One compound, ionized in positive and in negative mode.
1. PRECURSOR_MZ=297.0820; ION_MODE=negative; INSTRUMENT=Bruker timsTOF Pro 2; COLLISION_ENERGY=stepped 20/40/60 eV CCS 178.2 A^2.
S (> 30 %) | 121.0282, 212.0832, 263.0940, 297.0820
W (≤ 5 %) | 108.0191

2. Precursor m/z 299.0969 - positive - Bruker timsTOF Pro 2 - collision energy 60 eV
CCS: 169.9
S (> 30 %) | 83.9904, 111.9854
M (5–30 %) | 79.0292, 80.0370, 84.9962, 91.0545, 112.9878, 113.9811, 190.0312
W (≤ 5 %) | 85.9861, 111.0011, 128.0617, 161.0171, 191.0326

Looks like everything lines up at 298.0893 from 297.0820 as [M-H]-, 298.0896 from 299.0969 as [M+H]+ neutral.
Question: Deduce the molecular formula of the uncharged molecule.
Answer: C15H14N4OS
Question: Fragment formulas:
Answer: from the [M+H]+ precursor, 111.9854 C4H2NOS+, 91.0545 C7H7+, 83.9904 C3H2NS+, 80.0370 C4H4N2+, 79.0292 C4H3N2+
Question: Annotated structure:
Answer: c1cccc(CCc2cc(NC(=O)c3cscn3)[nH]n2)c1
